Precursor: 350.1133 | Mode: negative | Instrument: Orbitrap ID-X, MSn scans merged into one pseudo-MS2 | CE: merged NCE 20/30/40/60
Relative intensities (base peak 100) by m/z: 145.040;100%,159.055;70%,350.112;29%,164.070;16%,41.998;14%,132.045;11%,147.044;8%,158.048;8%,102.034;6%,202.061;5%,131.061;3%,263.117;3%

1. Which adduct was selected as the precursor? [M-H]-
2. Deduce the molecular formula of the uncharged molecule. C19H17N3O4
3. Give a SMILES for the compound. O=C(Cn1cnc2ccccc2c1=O)NC(Cc1ccccc1)C(=O)O
